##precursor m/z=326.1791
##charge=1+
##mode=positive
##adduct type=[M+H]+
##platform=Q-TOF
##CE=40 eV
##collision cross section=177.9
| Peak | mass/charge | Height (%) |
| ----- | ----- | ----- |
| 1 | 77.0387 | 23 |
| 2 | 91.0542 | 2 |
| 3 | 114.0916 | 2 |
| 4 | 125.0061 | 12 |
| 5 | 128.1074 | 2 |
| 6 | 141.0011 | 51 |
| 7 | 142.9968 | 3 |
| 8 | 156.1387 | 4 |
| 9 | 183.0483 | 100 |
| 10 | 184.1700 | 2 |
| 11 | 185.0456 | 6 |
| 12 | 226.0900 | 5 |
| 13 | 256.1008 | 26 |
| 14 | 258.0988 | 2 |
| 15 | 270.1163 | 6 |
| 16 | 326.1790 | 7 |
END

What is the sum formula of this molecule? C17H27NO3S
Structure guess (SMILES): CC(C)(C)C1CN(CCCS(=O)(=O)c2ccccc2)CCO1
